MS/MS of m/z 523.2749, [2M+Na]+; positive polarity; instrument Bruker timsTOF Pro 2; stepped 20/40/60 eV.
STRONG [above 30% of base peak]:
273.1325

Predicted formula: C12H18N4O2.
